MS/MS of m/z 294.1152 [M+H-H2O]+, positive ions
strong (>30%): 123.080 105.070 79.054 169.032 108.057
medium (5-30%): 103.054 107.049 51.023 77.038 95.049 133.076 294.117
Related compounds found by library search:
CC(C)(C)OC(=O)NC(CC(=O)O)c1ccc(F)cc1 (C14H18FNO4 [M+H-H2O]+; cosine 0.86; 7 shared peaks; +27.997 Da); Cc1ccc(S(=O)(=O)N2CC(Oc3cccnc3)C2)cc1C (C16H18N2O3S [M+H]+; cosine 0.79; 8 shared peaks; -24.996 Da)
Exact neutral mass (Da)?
311.1191
Formulas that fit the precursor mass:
C10H22ClN5O2S (+0.7 ppm), C18H18ClN3 (-1.4 ppm), C15H21NO4S (-2.1 ppm); 16 CHNOPSFCl formulas within 5 ppm
Neutral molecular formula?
C15H21NO4S
Ion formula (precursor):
C15H20NO3S+
What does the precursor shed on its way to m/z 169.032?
C7H11NO
Are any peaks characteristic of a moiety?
77.038 = phenyl
Detected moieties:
carboxylic acid; sulfonamide; benzene ring; pyrrolidine
Elucidated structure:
Cc1ccc(C)c(S(=O)(=O)N2CCCC2CCC(=O)O)c1
Instrument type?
Orbitrap ID-X, MSn scans merged into one pseudo-MS2
Which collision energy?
NCE 20/30/40/60 merged
